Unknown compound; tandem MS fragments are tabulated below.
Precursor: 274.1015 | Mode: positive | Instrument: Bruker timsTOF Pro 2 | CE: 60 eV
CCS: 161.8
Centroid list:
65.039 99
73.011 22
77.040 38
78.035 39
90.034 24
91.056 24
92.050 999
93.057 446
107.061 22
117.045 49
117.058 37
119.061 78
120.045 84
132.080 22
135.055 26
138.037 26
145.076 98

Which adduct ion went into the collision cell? [M+H]+. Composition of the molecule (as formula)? C14H15N3OS. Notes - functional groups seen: amide; pyridine; thiazole. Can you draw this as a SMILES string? Cc1ccc(C(=O)N(c2nc(C)cs2)C2CC2)cn1.
